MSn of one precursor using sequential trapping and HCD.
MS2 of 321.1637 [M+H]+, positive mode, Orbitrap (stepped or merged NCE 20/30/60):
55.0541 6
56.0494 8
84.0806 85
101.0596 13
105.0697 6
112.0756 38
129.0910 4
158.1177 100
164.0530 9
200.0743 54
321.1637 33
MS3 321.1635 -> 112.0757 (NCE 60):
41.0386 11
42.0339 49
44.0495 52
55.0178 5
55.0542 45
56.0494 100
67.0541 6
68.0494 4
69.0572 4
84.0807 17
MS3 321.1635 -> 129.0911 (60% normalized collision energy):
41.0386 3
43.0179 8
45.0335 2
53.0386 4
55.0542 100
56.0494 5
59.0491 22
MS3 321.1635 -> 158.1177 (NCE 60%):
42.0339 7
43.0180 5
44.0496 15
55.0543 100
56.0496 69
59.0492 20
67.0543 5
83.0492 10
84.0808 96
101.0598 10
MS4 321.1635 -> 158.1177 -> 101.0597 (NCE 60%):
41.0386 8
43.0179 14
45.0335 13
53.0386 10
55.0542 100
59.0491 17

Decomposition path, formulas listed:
C17H25N2O2S+ -(C11H15NOS)-> C6H10NO+
C17H25N2O2S+ -(C10H12N2S)-> C7H13O2+
C17H25N2O2S+ -(C9H9NS)-> C8H16NO2+ -(C3H7N)-> C5H9O2+
{"formula": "C17H24N2O2S", "smiles": "CCOC(=O)C1CCCN(C(=S)Nc2cc(C)cc(C)c2)C1", "name": "ethyl 1-[(3,5-dimethylanilino)carbothioyl]-3-piperidinecarboxylate"}
